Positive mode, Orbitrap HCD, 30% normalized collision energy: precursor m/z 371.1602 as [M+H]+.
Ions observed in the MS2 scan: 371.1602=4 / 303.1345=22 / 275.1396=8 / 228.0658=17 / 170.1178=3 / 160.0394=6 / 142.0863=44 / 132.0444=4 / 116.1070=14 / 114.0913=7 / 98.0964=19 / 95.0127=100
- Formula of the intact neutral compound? C20H22N2O5
- Groups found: amide, benzene ring, morpholine, furan
- Please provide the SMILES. CC1CN(C(=O)C2CN(C(=O)c3ccco3)c3ccccc3O2)CC(C)O1
